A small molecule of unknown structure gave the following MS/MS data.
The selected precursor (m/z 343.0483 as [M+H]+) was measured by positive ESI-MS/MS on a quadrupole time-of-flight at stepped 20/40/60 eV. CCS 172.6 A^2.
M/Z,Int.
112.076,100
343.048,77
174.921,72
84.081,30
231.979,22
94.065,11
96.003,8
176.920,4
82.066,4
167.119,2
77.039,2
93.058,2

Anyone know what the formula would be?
C14H19BrN2OS
In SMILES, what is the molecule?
O=C(C1CCNCC1)N(Cc1csc(Br)c1)C1CC1
